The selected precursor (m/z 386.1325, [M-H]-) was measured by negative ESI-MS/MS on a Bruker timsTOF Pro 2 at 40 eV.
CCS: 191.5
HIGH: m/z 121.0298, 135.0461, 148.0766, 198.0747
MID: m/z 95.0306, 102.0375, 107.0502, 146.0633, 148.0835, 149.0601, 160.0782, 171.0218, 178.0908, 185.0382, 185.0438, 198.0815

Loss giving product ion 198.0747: C10H8N2O2
Formula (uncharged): C20H19F2N3O3
In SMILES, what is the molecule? N#Cc1cccc(CNC(=O)N2CCOC(c3cccc(OC(F)F)c3)C2)c1
